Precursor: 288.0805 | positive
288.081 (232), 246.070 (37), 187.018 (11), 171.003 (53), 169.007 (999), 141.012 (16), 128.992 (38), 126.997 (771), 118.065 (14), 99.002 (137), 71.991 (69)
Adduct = [M+H]+
Formula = C14H13N3O2S
Smiles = CC(=O)Nc1nc(C(=O)N2CCc3ccccc32)cs1
Name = N-[4-(2,3-dihydro-1H-indole-1-carbonyl)-1,3-thiazol-2-yl]acetamide
Instrument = Bruker timsTOF Pro 2
Collision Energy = 20/40/60 eV combined
Ccs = 160.9
